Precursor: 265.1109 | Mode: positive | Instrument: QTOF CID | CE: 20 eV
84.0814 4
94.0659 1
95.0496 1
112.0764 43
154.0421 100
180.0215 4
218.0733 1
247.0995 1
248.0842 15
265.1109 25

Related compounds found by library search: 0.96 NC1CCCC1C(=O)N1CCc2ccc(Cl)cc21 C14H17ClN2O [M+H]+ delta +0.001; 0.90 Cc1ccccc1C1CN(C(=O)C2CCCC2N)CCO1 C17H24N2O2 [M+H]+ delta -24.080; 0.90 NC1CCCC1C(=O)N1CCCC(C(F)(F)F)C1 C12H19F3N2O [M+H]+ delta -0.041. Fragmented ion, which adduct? [M+H]+. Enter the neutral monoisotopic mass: 264.1029. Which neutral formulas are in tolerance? C10H18FN2O3P (-1.1 ppm), C14H17ClN2O (+2.6 ppm), C6H15F3N4O4 (-3.5 ppm), C15H12N4O (+9.5 ppm); 20 CHNOPSFCl formulas within 10 ppm. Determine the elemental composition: C14H17ClN2O. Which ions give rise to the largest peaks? 248.0842 C14H15ClNO+; 180.0215 C9H7ClNO+; 154.0421 C8H9ClN+; 112.0764 C6H10NO+; 84.0814 C5H10N+. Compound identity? 2-(4-chloro-2,3-dihydro-1H-indole-1-carbonyl)cyclopentan-1-amine. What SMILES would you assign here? C1CCC(N)C1C(=O)N1CCc2c(Cl)cccc21.
